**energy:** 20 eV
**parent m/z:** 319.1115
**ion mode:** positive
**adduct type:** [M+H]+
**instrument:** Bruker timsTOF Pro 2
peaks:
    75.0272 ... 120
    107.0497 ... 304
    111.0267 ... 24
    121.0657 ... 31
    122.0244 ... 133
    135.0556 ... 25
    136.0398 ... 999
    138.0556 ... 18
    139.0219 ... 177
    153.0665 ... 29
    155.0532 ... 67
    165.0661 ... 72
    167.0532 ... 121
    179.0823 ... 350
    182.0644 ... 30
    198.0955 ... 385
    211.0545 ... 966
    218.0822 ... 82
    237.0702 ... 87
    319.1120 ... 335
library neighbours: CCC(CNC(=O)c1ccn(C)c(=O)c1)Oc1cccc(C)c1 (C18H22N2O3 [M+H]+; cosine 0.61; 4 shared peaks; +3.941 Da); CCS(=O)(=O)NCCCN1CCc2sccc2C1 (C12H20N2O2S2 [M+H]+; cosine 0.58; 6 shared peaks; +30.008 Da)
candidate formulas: C24H14O (-0.8 ppm), C10H17F3N2O6 (+1.1 ppm), C16H18N2O3S (+1.3 ppm), C15H23ClO3S (-4.5 ppm), C14H15FN6S (-6.5 ppm); 63 CHNOPSFCl formulas within 10 ppm
formula: C16H18N2O3S
fragments: 211.0545 C9H11N2O2S+; 179.0823 C9H11N2O2+; 139.0219 C7H7OS+; 136.0398 C7H6NO2+; 107.0497 C7H7O+
smiles: COc1ncccc1C(=O)N1CCSCC1c1ccc(C)o1
